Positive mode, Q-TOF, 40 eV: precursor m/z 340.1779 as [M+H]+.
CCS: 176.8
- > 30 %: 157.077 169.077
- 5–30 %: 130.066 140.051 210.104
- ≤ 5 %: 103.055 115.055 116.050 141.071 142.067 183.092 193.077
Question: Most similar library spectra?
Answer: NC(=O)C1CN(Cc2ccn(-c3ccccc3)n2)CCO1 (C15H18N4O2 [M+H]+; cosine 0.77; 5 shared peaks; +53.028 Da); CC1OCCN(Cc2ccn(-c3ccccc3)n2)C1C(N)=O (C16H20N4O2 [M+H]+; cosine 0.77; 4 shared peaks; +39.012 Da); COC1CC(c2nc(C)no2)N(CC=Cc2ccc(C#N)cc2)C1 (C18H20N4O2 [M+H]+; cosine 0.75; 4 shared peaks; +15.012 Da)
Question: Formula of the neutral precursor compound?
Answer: C18H21N5O2
Question: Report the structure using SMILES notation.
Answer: N#CCCn1cc(CN2CCOC(C(N)=O)C2)c(-c2ccccc2)n1
